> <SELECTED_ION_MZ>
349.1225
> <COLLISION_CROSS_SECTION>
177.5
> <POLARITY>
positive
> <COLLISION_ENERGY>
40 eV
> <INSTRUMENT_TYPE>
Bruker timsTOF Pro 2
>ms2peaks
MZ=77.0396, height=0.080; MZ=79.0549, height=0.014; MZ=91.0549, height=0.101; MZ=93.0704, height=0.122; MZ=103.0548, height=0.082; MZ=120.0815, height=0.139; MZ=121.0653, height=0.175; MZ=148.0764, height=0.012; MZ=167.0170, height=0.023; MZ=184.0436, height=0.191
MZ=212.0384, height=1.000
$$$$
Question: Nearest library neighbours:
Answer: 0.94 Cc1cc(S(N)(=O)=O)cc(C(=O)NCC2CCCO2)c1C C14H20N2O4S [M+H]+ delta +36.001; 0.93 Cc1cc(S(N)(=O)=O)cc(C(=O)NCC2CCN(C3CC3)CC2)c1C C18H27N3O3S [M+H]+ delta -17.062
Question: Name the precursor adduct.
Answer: [M+H]+
Question: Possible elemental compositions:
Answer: C17H20N2O4S (+2.4 ppm), C16H25ClO4S (-2.8 ppm), C10H15ClF2N10 (+4.2 ppm), C14H18F2N2O6 (+5.5 ppm), C12H18F2N6O2S (-8.0 ppm); 94 CHNOPSFCl formulas within 10 ppm
Question: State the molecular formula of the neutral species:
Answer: C17H20N2O4S
Question: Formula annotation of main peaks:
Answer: 212.0384 C9H10NO3S+; 184.0436 C8H10NO2S+; 121.0653 C8H9O+; 120.0815 C8H10N+; 93.0704 C7H9+
Question: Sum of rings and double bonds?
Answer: 9
Question: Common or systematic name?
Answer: 3-[2-(furan-2-yl)pyrrolidine-1-carbonyl]-4,5-dimethylbenzene-1-sulfonamide
Question: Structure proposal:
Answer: Cc1cc(S(N)(=O)=O)cc(C(=O)N2CCCC2c2ccco2)c1C
